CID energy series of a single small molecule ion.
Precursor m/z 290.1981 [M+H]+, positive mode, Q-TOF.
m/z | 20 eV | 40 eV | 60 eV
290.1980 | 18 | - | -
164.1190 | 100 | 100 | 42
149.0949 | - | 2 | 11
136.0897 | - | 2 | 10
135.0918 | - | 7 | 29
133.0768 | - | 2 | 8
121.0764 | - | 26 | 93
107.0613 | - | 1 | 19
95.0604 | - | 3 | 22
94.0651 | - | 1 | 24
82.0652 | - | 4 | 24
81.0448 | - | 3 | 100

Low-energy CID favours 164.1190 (C9H14N3+), whereas high-energy CID favours 81.0448 (C4H5N2+).
fragments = 164.1190 C9H14N3+, 135.0918 C8H11N2+, 121.0764 C7H9N2+, 107.0613 C6H7N2+, 95.0604 C5H7N2+, 94.0651 C6H8N+, 82.0652 C5H8N+, 81.0448 C4H5N2+
formula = C15H23N5O
smiles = CC(C)(C)c1nnc(CN2CCCC(c3ccn[nH]3)C2)o1
name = 1-[(5-tert-butyl-1,3,4-oxadiazol-2-yl)methyl]-3-(1H-pyrazol-5-yl)piperidine
